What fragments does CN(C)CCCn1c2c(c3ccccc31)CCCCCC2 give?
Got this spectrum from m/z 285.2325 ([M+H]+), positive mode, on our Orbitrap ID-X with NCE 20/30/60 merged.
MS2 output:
• 285.2337|28
• 240.1753|3
• 214.1595|100
• 212.1440|6
• 170.0967|6
• 158.0968|4
• 146.0966|3
• 144.0808|7
• 132.0807|12
• 130.0651|5
• 120.0808|3
• 118.0651|9
• 106.0652|3
• 86.0962|17
• 58.0650|30
• 55.0541|13
